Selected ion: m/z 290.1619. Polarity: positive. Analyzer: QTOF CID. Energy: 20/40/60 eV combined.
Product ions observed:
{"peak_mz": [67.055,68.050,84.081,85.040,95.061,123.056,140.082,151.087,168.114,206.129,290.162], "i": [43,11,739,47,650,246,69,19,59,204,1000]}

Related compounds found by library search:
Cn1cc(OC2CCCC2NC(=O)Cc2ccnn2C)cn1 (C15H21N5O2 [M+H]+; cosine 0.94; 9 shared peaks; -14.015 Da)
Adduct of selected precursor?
[M+H]+
Which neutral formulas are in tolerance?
C9H22F3N5S (-0.6 ppm), C14H19N5O2 (+2.6 ppm), C13H23NO6 (+7.2 ppm), C9H17F2N9 (-9.9 ppm); 13 CHNOPSFCl formulas within 10 ppm
Formula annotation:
C14H19N5O2
Elemental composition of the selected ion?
C14H20N5O2+
Please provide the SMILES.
Cn1nccc1CC(=O)NC1CCCC1Oc1cn[nH]c1
